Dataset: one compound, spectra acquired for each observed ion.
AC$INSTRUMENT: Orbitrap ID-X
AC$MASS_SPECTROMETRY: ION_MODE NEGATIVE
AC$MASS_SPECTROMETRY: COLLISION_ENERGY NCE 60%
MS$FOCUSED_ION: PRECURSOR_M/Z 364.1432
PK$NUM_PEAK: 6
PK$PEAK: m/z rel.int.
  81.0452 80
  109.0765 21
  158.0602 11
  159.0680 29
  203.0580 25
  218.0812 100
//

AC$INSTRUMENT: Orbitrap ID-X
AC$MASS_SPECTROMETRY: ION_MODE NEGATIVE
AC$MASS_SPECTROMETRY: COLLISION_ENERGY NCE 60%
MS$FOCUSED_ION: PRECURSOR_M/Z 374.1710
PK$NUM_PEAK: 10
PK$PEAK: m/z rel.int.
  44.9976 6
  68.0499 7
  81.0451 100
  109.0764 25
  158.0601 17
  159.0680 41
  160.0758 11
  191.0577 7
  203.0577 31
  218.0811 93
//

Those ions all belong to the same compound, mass 329.1738 from 364.1432 as [M+Cl]-; 329.1728 from 374.1710 as [M+HCOO]-.
{"formula": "C18H23N3O3", "fragments": "from the [M+HCOO]- precursor, 218.0811 C12H12NO3-, 203.0577 C11H9NO3-, 159.0680 C10H9NO-, 109.0764 C6H9N2-, 81.0451 C4H5N2-", "smiles": "CCn1cc(C2C(C(=O)OC)=C(C)NC3=C2C(=O)CCC3)c(C)n1"}
